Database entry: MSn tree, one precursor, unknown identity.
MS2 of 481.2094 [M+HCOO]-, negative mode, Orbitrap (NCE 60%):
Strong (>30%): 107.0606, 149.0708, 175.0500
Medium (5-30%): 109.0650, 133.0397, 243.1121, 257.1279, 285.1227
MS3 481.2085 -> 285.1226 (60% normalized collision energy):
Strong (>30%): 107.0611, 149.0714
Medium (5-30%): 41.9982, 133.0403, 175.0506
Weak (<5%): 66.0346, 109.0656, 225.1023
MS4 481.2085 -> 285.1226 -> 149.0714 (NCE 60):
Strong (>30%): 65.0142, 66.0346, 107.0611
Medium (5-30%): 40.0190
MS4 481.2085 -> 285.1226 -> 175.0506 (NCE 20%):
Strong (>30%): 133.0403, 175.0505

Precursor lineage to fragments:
C25H29N4O6- -(C9H12N2O3)-> C16H17N2O3- -(C8H8O2)-> C8H9N2O-
C25H29N4O6- -(C9H12N2O3)-> C16H17N2O3- -(C7H10O)-> C9H7N2O2-
1. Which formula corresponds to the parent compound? C24H28N4O4
2. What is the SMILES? CC(=O)Nc1cccc(NC(=O)C2CCC(C(=O)Nc3cccc(NC(C)=O)c3)CC2)c1
